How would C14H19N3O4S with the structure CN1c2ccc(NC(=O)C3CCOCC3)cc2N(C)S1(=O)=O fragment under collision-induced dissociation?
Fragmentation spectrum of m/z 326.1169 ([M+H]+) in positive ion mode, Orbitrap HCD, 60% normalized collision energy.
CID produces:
[41.038,9.1] (C3H5+); [43.018,37.6] (C2H3O+); [55.054,18.5] (C4H7+); [57.033,8.0] (C3H5O+); [57.070,73.4] (C4H9+); [67.054,100.0] (C5H7+); [85.064,47.8] (C5H9O+); [107.060,5.3]; [121.076,6.1] (C7H9N2+); [122.083,9.5] (C7H10N2+); [133.076,3.7] (C8H9N2+); [134.071,5.3]; [135.079,6.6]; [148.087,12.0] (C8H10N3+); [150.102,5.2] (C8H12N3+); [212.049,11.0] (C8H10N3O2S+)
